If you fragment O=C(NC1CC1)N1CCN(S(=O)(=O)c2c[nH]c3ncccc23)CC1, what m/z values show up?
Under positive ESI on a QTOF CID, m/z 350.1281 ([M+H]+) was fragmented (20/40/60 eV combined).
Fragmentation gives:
strong (>30%): 145.0400 267.0916 [C11H15N4O2S+]
medium (5-30%): 119.0608 [C7H7N2+] 181.0070 [C7H5N2O2S+] 293.0711 [C12H13N4O3S+]
weak (<5%): 203.1297
Ion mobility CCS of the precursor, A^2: 177.7
